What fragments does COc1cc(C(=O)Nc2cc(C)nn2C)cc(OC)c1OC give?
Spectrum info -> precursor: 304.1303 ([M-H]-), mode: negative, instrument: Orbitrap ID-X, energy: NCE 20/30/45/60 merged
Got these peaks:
109.0289:45 135.0318:54 137.0236:116 230.0562:68 259.0587:182 274.0822:673[C13H12N3O4-] 289.1065:279[C14H15N3O4-] 304.1298:999[C15H18N3O4-]
